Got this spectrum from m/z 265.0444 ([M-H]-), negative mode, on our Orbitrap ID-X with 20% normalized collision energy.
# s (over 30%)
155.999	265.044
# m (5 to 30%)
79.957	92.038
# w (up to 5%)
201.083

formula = C12H11FN2O2S
smiles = O=S(=O)(Cc1ccc(F)cc1)Nc1cccnc1
